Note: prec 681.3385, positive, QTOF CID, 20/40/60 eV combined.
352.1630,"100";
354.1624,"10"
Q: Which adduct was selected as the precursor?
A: [2M+Na]+
Q: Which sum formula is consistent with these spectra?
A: C18H23N3O3
